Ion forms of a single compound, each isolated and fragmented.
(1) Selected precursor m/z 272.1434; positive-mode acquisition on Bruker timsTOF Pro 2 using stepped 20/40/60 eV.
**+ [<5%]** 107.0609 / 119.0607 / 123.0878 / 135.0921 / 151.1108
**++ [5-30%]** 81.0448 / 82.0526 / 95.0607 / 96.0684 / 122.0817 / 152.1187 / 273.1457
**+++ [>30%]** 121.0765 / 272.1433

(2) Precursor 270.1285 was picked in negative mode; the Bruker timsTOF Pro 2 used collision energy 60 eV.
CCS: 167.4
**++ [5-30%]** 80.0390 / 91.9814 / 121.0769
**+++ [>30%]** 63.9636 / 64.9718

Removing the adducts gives 271.1361 from 272.1434 as [M+H]+; 271.1358 from 270.1285 as [M-H]-.
- Write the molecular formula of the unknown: C12H21N3O2S
- What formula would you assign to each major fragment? from the [M+H]+ precursor, 152.1187 C8H14N3+; 121.0765 C7H9N2+; 96.0684 C5H8N2+; 95.0607 C5H7N2+; 82.0526 C4H6N2+
- Compound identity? N-({5H,6H,7H,8H-imidazo[1,2-a]pyridin-6-yl}methyl)butane-1-sulfonamide
- Canonical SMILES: CCCCS(=O)(=O)NCC1CCc2nccn2C1
